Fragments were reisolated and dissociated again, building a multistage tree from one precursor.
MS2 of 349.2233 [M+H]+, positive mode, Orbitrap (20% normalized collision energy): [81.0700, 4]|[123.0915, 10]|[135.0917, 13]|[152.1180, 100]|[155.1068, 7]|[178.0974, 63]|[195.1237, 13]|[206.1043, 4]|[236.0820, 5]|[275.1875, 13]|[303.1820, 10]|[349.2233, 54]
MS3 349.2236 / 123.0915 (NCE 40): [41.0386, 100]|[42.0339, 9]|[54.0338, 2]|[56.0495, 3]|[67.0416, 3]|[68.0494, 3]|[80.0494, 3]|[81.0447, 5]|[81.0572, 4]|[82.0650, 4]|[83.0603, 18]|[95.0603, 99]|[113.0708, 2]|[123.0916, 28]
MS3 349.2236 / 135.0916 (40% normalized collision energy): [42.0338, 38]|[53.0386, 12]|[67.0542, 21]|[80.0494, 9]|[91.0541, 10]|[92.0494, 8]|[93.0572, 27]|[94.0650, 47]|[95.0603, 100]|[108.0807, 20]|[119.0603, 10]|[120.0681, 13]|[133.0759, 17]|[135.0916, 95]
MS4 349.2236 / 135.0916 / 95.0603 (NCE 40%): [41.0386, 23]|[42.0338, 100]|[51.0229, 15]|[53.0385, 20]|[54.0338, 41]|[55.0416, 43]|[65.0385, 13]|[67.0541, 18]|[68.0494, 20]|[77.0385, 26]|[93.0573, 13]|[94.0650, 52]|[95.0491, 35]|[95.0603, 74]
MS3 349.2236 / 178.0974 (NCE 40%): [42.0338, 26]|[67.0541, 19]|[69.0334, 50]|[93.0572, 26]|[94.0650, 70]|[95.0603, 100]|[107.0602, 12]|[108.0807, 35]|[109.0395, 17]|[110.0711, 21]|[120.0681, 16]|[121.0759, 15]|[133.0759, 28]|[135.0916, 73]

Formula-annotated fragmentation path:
C18H29N4O3+, minus C11H18N2O3 gives C7H11N2+
C18H29N4O3+, minus C10H18N2O3 gives C8H11N2+, minus C3H4 gives C5H7N2+
C18H29N4O3+, minus C9H17NO2 gives C9H12N3O+
- Molecular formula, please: C18H28N4O3
- Can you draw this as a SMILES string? C1CC(C(=O)OCC)CCC1NC(=O)N1CCC(c2cnn(C)c2)C1
